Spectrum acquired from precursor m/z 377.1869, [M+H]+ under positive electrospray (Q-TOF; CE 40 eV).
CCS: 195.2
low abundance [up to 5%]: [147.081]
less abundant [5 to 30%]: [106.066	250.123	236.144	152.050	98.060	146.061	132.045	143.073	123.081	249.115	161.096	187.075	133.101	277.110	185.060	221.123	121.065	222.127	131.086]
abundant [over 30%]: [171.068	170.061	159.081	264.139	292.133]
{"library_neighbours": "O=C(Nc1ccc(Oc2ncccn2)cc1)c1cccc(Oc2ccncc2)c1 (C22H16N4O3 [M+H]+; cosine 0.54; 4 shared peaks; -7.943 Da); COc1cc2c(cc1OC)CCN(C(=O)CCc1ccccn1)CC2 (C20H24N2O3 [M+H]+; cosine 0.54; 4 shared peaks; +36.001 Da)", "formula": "C23H24N2O3", "fragments": "171.068 C11H9NO+, 170.061 C11H8NO+, 159.081 C11H11O+", "smiles": "C1CC(=O)N(Cc2cccc(NC(=O)Cc3coc4c(C)c(C)ccc34)c2)C1"}
